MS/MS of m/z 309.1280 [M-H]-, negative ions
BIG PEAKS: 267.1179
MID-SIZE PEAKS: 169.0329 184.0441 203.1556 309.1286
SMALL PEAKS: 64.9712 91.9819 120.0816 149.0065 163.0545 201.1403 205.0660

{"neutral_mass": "310.1351", "candidate_formulas": "C15H22N2O3S (+0.5 ppm), C10H23ClN6OS (+3.3 ppm), C12H20F6O2 (-4.7 ppm), C14H27ClO3S (-5.4 ppm), C11H24ClN4O2P (+8.8 ppm); 37 CHNOPSFCl formulas within 10 ppm", "formula": "C15H22N2O3S", "neutral_losses": "C2H2O (ketene) to 267.1179", "groups": "amide, sulfonamide, benzene ring, pyrrolidine", "smiles": "CCc1ccccc1S(=O)(=O)NCC1CCN(C(C)=O)C1", "name": "N-[(1-acetylpyrrolidin-3-yl)methyl]-2-ethylbenzene-1-sulfonamide", "instrument": "Bruker timsTOF Pro 2", "collision_energy": "40 eV", "ccs": "175.0"}
